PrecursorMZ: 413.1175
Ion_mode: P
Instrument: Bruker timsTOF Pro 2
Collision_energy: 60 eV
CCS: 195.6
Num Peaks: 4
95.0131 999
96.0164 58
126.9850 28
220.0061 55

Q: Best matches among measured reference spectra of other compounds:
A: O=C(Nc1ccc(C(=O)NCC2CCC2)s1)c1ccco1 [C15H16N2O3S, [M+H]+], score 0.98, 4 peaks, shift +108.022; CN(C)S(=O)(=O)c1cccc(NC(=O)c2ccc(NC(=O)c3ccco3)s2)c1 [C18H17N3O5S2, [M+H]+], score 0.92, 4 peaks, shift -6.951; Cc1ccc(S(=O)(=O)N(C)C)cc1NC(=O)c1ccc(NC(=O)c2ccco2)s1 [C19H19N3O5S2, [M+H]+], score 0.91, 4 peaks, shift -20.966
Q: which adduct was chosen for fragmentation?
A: [M+H]+
Q: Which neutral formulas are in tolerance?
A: C14H17F5N6OS (-0.6 ppm), C15H19F3N2O8 (+2.1 ppm), C21H20N2O5S (+2.3 ppm), C9H24Cl2FN8O3P (+7.8 ppm), C9H24ClF2N8O2PS (-8.5 ppm); 237 CHNOPSFCl formulas within 10 ppm
Q: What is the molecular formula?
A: C21H20N2O5S
Q: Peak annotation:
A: 220.0061 C10H6NO3S+; 95.0131 C5H3O2+
Q: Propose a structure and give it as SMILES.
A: N(CC(Cc1ccc(C)cc1)C(=O)O)C(=O)c1ccc(NC(=O)c2ccco2)s1
